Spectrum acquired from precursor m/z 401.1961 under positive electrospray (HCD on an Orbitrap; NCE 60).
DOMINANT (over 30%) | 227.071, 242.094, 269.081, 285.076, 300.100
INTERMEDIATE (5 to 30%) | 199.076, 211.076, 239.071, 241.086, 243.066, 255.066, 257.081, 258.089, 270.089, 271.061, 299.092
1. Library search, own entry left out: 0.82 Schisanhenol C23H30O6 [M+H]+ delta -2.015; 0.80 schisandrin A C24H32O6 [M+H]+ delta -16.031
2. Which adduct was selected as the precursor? [M+H]+
3. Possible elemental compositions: C23H28O6 (+0.6 ppm), C19H25ClN8 (-0.6 ppm), C13H29FN6O5S (-4.0 ppm); 50 CHNOPSFCl formulas within 5 ppm
4. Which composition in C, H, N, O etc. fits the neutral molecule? C23H28O6
5. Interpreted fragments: 300.100 C17H16O5+; 285.076 C16H13O5+; 270.089 C16H14O4+; 269.081 C16H13O4+; 257.081 C15H13O4+; 255.066 C15H11O4+; 242.094 C15H14O3+; 199.076 C13H11O2+
6. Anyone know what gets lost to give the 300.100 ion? C6H13O
7. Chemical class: Hydrolyzable tannins
8. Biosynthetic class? Shikimates and Phenylpropanoids; Lignans
9. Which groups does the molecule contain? methoxy, benzene ring
10. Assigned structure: COc1cc2c(c(OC)c1OC)-c1c(cc3c(c1OC)OCO3)CC(C)C(C)C2
11. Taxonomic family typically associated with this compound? Schisandraceae
